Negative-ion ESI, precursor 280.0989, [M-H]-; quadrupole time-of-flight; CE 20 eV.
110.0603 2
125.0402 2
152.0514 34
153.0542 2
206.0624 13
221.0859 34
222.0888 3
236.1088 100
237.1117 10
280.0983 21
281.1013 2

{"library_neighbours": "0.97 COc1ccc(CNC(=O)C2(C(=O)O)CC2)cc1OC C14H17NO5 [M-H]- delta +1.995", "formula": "C14H16FNO4", "smiles": "COc1ccc(C(C)NC(=O)C2(C(=O)O)CC2)cc1F"}
